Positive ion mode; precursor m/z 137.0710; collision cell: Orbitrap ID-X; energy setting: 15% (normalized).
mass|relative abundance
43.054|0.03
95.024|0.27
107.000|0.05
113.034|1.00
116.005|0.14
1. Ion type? [M+H-H2O]+
2. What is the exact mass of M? 154.0742
3. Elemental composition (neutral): C7H10N2O2
